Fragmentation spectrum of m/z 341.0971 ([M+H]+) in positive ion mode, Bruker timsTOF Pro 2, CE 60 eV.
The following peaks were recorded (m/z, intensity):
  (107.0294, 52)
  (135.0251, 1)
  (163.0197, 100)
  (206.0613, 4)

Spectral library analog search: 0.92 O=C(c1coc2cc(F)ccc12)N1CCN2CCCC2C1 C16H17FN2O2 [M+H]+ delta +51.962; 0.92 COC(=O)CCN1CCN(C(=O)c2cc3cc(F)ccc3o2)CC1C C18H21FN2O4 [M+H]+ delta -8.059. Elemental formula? C15H17FN2O4S. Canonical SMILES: O=C(NCCN1CCS(=O)(=O)CC1)c1cc2cc(F)ccc2o1.
